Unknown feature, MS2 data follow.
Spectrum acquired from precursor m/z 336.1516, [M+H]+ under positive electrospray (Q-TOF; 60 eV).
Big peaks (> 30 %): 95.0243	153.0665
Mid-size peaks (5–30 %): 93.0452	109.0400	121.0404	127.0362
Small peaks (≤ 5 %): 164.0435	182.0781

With [M+H]+ as the ion type, we get M = 336.1516 - 1.0073 = 335.1443.
Elemental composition C17H19F2N3O2 (-0.6 ppm, RDBE 9), picked from 46 formulas within 10 ppm.
Product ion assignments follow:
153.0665 C7H9N2O2+, loss of C10H11F2N
127.0362 C7H5F2+, loss of C10H15N3O2
109.0400 C5H5N2O+, loss of C12H15F2NO
95.0243 C4H3N2O+, loss of C13H17F2NO
93.0452 C5H5N2+, loss of C12H15F2NO2
The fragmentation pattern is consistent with COCCn1ccc(C(=O)N2CCC(c3c(F)cccc3F)C2)n1, formula C17H19F2N3O2.
